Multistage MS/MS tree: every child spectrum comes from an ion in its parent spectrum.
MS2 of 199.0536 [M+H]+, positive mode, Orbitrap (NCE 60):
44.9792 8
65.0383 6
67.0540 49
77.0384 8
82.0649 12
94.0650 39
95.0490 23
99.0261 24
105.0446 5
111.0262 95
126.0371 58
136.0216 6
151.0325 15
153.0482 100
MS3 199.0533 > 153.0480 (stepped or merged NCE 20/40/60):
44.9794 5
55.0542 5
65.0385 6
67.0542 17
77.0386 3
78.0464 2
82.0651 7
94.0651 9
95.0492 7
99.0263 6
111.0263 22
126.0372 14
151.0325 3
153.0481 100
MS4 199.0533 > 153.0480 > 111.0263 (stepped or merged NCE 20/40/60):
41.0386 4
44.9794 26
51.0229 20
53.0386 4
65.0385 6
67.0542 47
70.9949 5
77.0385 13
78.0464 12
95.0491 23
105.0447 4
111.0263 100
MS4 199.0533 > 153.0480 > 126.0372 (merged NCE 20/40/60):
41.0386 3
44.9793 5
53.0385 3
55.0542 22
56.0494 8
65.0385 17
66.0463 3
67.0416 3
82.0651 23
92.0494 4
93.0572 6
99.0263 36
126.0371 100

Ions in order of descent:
C8H11N2O2S+ -(CH2O2)-> C7H9N2S+ -(CH2N2)-> C6H7S+
C8H11N2O2S+ -(CH2O2)-> C7H9N2S+ -(CHN)-> C6H8NS+
FORMULA: C8H10N2O2S
SMILES: n1c(N)sc2c1C(C(=O)O)CCC2
